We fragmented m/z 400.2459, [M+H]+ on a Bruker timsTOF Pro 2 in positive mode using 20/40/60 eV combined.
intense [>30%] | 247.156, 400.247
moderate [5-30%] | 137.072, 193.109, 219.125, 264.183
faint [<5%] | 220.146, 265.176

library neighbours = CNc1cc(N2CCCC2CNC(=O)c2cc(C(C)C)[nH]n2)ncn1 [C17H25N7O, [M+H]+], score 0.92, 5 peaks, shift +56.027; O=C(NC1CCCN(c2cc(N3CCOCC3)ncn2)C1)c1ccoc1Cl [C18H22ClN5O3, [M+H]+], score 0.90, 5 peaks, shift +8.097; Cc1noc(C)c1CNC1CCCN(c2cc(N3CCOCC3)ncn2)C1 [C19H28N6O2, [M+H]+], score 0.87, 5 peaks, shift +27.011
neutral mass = 399.2383
candidate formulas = C20H29N7O2 (+0.9 ppm), C20H34FN3O2S (+7.6 ppm), C18H39Cl2N3O2 (-8.3 ppm); 48 CHNOPSFCl formulas within 10 ppm
formula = C20H29N7O2
groups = amide, piperidine, morpholine, pyrazole, pyrimidine
smiles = CC(C)c1cc(C(=O)NC2CCCN(c3cc(N4CCOCC4)ncn3)C2)n[nH]1
name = N-{1-[6-(morpholin-4-yl)pyrimidin-4-yl]piperidin-3-yl}-5-(propan-2-yl)-1H-pyrazole-3-carboxamide
